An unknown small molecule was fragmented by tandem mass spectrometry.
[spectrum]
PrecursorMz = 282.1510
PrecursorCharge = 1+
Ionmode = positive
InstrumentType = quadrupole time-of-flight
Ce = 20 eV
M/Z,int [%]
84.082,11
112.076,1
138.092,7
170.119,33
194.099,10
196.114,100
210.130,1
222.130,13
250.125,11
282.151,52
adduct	[M+H]+
formula	C15H20FNO3
rdbe	6
groups	amide; methoxy; benzene ring; pyrrolidine; aryl fluoride
name	1-{2-[(4-fluorophenoxy)methyl]pyrrolidin-1-yl}-2-methoxypropan-1-one
smiles	COC(C)C(=O)N1CCCC1COc1ccc(F)cc1
